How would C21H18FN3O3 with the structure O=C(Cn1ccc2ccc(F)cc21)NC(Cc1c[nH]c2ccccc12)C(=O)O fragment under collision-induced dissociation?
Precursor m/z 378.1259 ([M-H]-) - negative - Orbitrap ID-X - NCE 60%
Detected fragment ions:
134.0401:100[C8H5FN-] 116.0496:67[C8H6N-] 41.9979:46[CNO-] 74.0239:37[C2H4NO2-] 159.0915:22[C10H11N2-] 142.0650:22[C10H8N-] 146.0399:10[C9H5FN-] 72.0083:8[C2H2NO2-] 203.0810:8[C11H11N2O2-] 148.0556:6[C9H7FN-] 130.0651:4[C9H8N-] 70.9953:4 157.0757:3[C10H9N2-] 129.0573:2[C9H7N-]
